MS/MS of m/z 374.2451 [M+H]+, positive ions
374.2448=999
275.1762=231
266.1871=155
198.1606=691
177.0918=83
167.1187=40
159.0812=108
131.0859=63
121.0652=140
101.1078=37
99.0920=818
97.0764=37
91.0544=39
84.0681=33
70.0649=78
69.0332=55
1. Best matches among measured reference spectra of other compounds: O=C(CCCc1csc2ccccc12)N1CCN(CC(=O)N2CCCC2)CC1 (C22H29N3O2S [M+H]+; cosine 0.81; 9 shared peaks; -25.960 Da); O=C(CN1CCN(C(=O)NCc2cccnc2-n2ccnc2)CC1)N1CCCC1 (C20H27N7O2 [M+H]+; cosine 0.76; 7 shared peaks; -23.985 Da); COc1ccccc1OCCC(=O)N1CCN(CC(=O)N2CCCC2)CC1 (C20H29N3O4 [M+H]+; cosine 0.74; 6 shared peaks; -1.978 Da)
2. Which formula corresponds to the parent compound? C21H31N3O3
3. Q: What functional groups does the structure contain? amide; tertiary amine; benzene ring; piperazine; pyrrolidine
4. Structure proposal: Cc1ccc(OCCCC(=O)N2CCN(CC(=O)N3CCCC3)CC2)cc1
5. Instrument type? Bruker timsTOF Pro 2
6. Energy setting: stepped 20/40/60 eV
7. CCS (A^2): 189.3
